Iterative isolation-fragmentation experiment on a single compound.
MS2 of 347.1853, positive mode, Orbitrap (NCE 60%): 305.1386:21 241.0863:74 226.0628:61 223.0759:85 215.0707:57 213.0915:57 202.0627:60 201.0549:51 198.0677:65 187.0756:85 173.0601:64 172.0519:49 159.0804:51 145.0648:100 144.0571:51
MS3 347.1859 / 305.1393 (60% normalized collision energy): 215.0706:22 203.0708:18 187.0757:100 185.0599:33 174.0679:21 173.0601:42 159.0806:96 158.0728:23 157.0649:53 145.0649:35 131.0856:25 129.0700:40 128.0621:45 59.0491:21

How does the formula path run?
C20H27O5+, minus C3H6 gives C17H21O5+
1. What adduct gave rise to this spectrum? [M+H]+
2. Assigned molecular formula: C20H26O5
3. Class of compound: Phenylpropanoids and polyketides > Coumarins and derivatives
4. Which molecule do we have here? Swietenocoumarin I
5. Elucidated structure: C=CC(C)(C)c1cc2cc(CC(O)C(C)(C)O)c(OC)cc2oc1=O
